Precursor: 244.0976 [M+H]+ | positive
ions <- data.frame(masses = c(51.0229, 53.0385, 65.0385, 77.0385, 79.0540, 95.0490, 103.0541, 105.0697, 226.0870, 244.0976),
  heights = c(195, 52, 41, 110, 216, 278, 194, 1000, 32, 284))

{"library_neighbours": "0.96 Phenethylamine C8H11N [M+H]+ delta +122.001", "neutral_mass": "243.0895", "formula": "C14H13NO3", "fragments": "105.0697 C8H9+, 103.0541 C8H7+, 79.0540 C6H7+", "diagnostic_ions": "77.0385 = phenyl", "smiles": "Cc1cccc(Cn2cccc(C(=O)O)c2=O)c1", "instrument": "Orbitrap ID-X, MSn scans merged into one pseudo-MS2", "collision_energy": "merged NCE 20/30/40/60"}
